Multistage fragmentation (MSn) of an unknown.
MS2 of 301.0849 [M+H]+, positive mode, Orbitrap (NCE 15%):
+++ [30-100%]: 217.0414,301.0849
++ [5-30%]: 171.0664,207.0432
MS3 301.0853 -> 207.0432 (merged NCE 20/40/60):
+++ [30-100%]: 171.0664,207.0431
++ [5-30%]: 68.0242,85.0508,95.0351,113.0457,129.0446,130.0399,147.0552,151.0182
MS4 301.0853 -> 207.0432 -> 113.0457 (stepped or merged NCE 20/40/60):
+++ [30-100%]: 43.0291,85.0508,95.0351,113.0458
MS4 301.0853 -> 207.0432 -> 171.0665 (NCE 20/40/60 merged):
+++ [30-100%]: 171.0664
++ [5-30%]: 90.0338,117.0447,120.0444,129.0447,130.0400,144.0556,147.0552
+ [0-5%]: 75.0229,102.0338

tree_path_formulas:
C15H14ClN4O+ -(C6H6O)-> C9H8ClN4+ -(ClH)-> C9H7N4+
Empirical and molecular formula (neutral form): C15H13ClN4O. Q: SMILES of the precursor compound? Clc1ccccc1C1CC(c2ccco2)n2ncnc2N1.
